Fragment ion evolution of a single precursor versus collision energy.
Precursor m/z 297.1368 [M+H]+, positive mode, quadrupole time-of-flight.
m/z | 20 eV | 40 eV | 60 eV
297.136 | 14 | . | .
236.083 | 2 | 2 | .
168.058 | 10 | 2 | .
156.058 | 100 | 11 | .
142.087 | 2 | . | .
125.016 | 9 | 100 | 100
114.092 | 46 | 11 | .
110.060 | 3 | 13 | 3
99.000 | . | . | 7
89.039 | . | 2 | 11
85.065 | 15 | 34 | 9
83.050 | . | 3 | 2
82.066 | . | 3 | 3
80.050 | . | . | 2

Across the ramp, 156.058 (C8H11ClN+) is the base peak at the low end and 125.016 (C7H6Cl+) at the high end.
Question: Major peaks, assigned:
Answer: 168.058 C9H11ClN+; 156.058 C8H11ClN+; 125.016 C7H6Cl+; 114.092 C6H12NO+; 110.060 C6H8NO+; 89.039 C7H5+; 85.065 C5H9O+
Question: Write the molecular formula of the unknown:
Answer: C15H21ClN2O2
Question: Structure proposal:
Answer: COC1(C(=O)N(C)Cc2ccccc2Cl)CCNCC1
Question: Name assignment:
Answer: N-[(2-chlorophenyl)methyl]-4-methoxy-N-methylpiperidine-4-carboxamide
